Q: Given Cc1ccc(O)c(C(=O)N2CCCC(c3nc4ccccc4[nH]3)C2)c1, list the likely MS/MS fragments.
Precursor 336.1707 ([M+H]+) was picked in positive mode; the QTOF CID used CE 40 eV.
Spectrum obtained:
70.0658 2
77.0393 2
107.0497 6
133.0765 24
135.0446 55
145.0765 50
159.0921 3
171.0928 2
173.1080 59
185.1085 12
202.1343 100
